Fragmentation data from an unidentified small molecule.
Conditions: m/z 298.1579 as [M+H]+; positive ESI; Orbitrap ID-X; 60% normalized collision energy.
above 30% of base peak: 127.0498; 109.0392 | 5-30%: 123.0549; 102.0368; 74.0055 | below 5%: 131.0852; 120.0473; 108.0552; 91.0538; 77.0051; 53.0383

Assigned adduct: [M+H]+. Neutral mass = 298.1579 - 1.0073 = 297.1506 Da.
For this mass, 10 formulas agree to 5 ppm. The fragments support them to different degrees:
C9H24ClN7S +1.3 ppm, 9%
C14H23N3O2S -1.6 ppm, 100%
C12H17F2N7 -2.4 ppm, 5%
C16H24ClNO2 +3.6 ppm, 4%
C22H19N -3.8 ppm, 4%
Peak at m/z 109.0392: consistent with C5H5N2O+ from C14H23N3O2S, impossible for C9H24ClN7S.
Top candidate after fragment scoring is C14H23N3O2S at -1.6 ppm with RDBE 5.
Annotated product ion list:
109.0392 C5H5N2O+, loss of C9H19NOS
102.0368 C4H8NS+, loss of C10H16N2O2
74.0055 C2H4NS+, loss of C12H20N2O2
53.0383 C4H5+, loss of C10H19N3O2S
Annotation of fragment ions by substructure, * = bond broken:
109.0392 *C(=O)c1cc(C)nn1*
102.0368 *N1CC[S+](*)CC1
Structure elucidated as CCC(CC)n1nc(C)cc1C(=O)N1CC[S+]([O-])CC1; its formula is C14H23N3O2S.
